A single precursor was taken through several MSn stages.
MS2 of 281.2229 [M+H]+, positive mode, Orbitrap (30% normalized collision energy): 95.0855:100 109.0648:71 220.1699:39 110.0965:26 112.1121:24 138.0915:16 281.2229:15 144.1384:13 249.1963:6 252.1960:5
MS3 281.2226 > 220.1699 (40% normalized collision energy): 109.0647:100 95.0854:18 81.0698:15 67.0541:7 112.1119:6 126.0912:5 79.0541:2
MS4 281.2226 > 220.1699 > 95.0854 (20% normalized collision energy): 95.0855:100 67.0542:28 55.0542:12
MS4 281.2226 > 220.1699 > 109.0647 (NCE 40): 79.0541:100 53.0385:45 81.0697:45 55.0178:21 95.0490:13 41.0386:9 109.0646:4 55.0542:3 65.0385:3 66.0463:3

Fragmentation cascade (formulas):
C16H29N2O2+ -(C2H7NO)-> C14H22NO+ -(C7H11NO)-> C7H11+
C16H29N2O2+ -(C2H7NO)-> C14H22NO+ -(C7H13N)-> C7H9O+
Q: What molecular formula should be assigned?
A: C16H28N2O2
Q: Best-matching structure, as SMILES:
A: COC1CCC(CNC(=O)C2NCC23CCCC3)CC1
